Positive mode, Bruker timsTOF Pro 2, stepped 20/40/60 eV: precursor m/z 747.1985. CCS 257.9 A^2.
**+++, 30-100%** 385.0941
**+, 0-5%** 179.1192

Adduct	[2M+Na]+
Formula	C16H18N4O4S
Smiles	n1c(CC)nn2c1C(NS(=O)(=O)c1ccc3c(c1)C(=O)OC3)CCC2
